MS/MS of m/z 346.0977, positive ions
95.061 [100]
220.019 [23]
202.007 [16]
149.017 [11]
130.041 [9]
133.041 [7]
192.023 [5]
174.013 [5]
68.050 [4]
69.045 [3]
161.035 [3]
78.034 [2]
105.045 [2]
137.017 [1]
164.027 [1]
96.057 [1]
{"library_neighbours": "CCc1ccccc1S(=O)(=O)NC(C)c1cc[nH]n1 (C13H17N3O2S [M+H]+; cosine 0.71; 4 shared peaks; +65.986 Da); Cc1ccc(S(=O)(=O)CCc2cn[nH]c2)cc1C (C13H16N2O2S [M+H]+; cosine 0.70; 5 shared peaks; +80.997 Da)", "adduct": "[M+H]+", "neutral_mass": "345.0896", "candidate_formulas": "C15H15N5O3S (+2.5 ppm), C7H16F5N5O3S (+3.0 ppm), C13H17F5NO2P (-3.7 ppm), C18H17FNO3P (-7.5 ppm), C15H18ClF2N3S (+7.6 ppm); 87 CHNOPSFCl formulas within 10 ppm", "formula": "C15H15N5O3S", "fragments": "220.019 C9H6N3O2S+, 202.007 C9H4N3OS+, 192.023 C8H6N3OS+, 130.041 C7H4N3+, 95.061 C5H7N2+", "name": "methyl 7-methyl-4-oxo-2-{[2-(1H-pyrazol-4-yl)ethyl]sulfanyl}-3H,4H-pyrido[2,3-d]pyrimidine-5-carboxylate", "smiles": "C(Cc1cn[nH]c1)Sc1nc2nc(C)cc(C(=O)OC)c2c(=O)[nH]1", "instrument": "Bruker timsTOF Pro 2", "collision_energy": "60 eV", "ccs": "175.5"}
